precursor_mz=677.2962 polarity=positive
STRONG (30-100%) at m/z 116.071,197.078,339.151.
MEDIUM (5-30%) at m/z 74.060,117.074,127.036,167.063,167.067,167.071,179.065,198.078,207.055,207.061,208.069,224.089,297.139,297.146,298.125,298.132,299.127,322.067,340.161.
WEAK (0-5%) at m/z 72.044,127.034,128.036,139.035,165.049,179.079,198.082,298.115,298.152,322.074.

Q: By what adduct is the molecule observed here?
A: [2M+H]+
Q: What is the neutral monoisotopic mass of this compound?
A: 338.1442
Q: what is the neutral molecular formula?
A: C17H20F2N2O3
Q: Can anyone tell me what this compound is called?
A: N-(1-acetylazetidin-3-yl)-4-(2,4-difluorophenyl)oxane-4-carboxamide
Q: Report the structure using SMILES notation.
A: CC(=O)N1CC(NC(=O)C2(c3ccc(F)cc3F)CCOCC2)C1
Q: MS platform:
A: Bruker timsTOF Pro 2
Q: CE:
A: 60 eV
Q: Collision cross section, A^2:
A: 256.8
